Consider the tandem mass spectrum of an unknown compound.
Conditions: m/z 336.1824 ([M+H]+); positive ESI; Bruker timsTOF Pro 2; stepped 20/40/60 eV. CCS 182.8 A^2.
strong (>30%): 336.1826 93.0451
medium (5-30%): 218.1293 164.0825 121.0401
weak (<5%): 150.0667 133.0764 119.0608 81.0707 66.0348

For [M+H]+ the neutral molecule weighs 336.1824 - 1.0073 = 335.1751.
How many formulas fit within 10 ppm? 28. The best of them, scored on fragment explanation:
C19H21N5O +1.5 ppm, 96%
C16H22FN5O2 -1.9 ppm, 96%
C17H26N3O2P -3.4 ppm, 96%
C18H26ClN3O -3.9 ppm, 96%
C16H25N5OS -8.5 ppm, 96%
Parsimony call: C19H21N5O (+1.5 ppm, RDBE 12) beats C16H22FN5O2, which covers the fragments equally but needs more heteroatom kinds.
Which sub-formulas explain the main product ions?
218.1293 C12H16N3O+, loss of C7H6N2
164.0825 C8H10N3O+, loss of C11H12N2
121.0401 C6H5N2O+, loss of C13H17N3
119.0608 C7H7N2+, loss of C12H15N3O
93.0451 C5H5N2+, loss of C14H17N3O
What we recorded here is 1-{[1-(5-methylpyrazine-2-carbonyl)piperidin-3-yl]methyl}-1H-1,3-benzodiazole, with formula C19H21N5O and SMILES Cc1cnc(C(=O)N2CCCC(Cn3cnc4ccccc43)C2)cn1.
